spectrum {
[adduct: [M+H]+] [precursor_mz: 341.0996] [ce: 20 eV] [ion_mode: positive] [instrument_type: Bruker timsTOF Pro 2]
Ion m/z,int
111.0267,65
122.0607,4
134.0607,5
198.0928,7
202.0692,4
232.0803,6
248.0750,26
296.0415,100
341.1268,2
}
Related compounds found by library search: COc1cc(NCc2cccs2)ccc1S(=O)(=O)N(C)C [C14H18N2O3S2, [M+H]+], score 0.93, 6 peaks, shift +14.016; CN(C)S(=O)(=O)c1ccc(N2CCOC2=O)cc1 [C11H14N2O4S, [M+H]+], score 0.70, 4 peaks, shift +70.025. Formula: C15H20N2O3S2. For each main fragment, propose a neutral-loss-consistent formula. 296.0415 C13H14NO3S2+, 232.0803 C13H14NOS+, 202.0692 C12H12NS+, 134.0607 C8H8NO+, 111.0267 C6H7S+. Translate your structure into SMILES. c1(CNc2ccc(S(=O)(=O)N(C)C)c(OC)c2)ccc(C)s1.
